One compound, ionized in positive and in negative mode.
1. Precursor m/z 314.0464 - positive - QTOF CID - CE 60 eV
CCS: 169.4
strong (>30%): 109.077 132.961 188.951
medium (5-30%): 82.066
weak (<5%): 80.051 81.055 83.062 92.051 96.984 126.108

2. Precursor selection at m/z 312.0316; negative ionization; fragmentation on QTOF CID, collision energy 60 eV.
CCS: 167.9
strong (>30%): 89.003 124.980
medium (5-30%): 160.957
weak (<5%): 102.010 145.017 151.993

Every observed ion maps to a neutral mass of 313.0391 from 314.0464 as [M+H]+; 313.0389 from 312.0316 as [M-H]-.
- So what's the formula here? C13H13Cl2N3O2
- Assign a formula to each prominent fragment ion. from the [M+H]+ precursor, 188.951 C7H3Cl2O2+, 132.961 C5H3Cl2+, 109.077 C6H9N2+, 96.984 C5H2Cl+, 80.051 C5H6N+
- SMILES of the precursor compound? Cn1cc(CCNC(=O)c2c(O)cc(Cl)cc2Cl)cn1
